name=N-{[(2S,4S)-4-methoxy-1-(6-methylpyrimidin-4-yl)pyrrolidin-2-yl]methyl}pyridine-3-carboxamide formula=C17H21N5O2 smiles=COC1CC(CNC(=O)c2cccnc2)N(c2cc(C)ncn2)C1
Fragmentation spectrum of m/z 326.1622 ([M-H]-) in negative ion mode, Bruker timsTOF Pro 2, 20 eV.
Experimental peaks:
**high** 294.136 [C16H16N5O-] / 326.164 [C17H20N5O2-]
**mid** 108.056 [C5H6N3-] / 121.041 [C6H5N2O-]
**low** 147.056 [C8H7N2O-] / 160.088 [C9H10N3-]
CCS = 185.1
